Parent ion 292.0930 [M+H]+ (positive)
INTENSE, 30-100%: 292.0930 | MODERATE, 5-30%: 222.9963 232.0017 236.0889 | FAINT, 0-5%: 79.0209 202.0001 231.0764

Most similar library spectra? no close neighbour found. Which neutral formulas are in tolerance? C13H13N3O5 (+0.7 ppm), C7H19Cl2N5O3 (-2.6 ppm), C9H20F2NO3PS (-4.2 ppm); 20 CHNOPSFCl formulas within 5 ppm. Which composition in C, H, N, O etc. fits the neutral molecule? C13H13N3O5. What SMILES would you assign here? CC(=O)N1CC2CC(C1)c1cc([N+](=O)[O-])c([N+](=O)[O-])cc12. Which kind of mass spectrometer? Orbitrap ID-X. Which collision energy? NCE 20.
